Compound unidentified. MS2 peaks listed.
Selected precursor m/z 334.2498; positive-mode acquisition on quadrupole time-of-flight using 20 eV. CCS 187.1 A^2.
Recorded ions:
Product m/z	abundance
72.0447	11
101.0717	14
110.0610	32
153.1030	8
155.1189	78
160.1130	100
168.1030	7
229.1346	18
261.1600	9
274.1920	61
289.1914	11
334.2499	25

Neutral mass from [M+H]+: 334.2498 - 1.0073 = 333.2425 Da.
Candidates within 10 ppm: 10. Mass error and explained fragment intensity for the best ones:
C16H32FN3O3 -0.7 ppm, 33%
C19H31N3O2 +2.7 ppm, 95%
C12H28FN9O +7.3 ppm, 69%
C16H35N3O2S -7.4 ppm, 30%
Chosen: C19H31N3O2. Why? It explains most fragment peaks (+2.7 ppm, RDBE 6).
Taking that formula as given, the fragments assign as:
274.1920 C16H24N3O+, loss of C3H8O
229.1346 C14H17N2O+, loss of C5H15NO
160.1130 C11H14N+, loss of C8H18N2O2
155.1189 C8H15N2O+, loss of C11H17NO
110.0610 C6H8NO+, loss of C13H24N2O
101.0717 C4H9N2O+, loss of C15H23NO
72.0447 C3H6NO+, loss of C16H26N2O
Rough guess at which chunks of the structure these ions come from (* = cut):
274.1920 *Cc1cccc(NC2CCN(C(=O)N(C)C)CC2)c1C
229.1346 *Cc1cccc(NC2CCN(C(*)=O)CC2)c1C
155.1189 *C1CCN(C(=O)N(C)C)CC1
110.0610 *C(=O)N1CCC(*)CC1
Result: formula C19H31N3O2, SMILES Cc1c(COC(C)C)cccc1NC1CCN(C(=O)N(C)C)CC1
